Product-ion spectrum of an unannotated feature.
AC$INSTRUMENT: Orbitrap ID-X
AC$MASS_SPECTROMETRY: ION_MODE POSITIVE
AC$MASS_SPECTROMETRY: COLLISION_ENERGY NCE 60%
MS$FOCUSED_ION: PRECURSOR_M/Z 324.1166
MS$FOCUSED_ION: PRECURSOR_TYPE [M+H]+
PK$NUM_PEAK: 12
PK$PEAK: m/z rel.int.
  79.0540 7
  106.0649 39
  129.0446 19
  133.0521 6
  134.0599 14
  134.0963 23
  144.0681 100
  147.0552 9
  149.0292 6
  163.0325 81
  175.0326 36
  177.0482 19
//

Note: [M+H]+ assumed; M = 324.1166 - 1.0073 = 323.1093 Da.
Note: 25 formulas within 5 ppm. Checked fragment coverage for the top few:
C18H17N3OS +0.3 ppm, 100%
C10H13N9O4 +0.8 ppm, 85%
C8H15F2N9OS +1.5 ppm, 79%
C15H18FN3O2S -3.3 ppm, 100%
C13H17F4N3S +4.3 ppm, 77%
Candidate C18H17N3OS preferred (+0.3 ppm, RDBE 12); candidates such as C15H18FN3O2S achieve the same coverage only with more heteroatom kinds.
Given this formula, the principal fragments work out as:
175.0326 C9H7N2S+, loss of C9H11NO
163.0325 C8H7N2S+, loss of C10H11NO
134.0963 C9H12N+, loss of C9H6N2OS
129.0446 C8H5N2+, loss of C10H13NOS
106.0649 C7H8N+, loss of C11H10N2OS
Substructure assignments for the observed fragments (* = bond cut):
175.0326 *CSc1ncnc2ccccc12
163.0325 *Sc1ncnc2ccccc12
129.0446 *c1ncnc2ccccc12
106.0649 *Cc1ccc(N*)cc1
Structure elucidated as CCc1ccc(NC(=O)CSc2ncnc3ccccc23)cc1; its formula is C18H17N3OS.
